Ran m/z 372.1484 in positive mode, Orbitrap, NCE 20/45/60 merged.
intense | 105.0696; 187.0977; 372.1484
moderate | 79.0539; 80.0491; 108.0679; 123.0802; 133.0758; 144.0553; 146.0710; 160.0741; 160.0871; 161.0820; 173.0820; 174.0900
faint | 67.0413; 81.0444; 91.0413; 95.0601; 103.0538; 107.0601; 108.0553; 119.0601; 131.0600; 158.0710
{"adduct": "[M+H]+", "neutral_mass": "371.1416", "precursor_ion": "C18H22N5O2S+", "fragments": "187.0977 C10H11N4+, 173.0820 C9H9N4+, 161.0820 C8H9N4+, 160.0741 C8H8N4+, 105.0696 C8H9+", "formula": "C18H21N5O2S", "rdbe": "11", "groups": "aniline nitrogen; sulfonamide; benzene ring", "smiles": "Cc1ccc(C)c(S(=O)(=O)NCCNc2ccc(-n3cccc3)nn2)c1"}
